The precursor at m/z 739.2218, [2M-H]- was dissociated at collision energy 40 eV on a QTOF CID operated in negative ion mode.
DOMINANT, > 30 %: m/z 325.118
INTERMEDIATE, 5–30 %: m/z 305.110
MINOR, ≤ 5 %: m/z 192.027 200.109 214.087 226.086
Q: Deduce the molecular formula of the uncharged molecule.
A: C17H17F3N2O4
Q: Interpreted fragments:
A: 214.087 C13H12NO2-
Q: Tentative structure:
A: O=C(O)C1c2ccccc2CCN1C(=O)C1CC(=O)N(CC(F)(F)F)C1
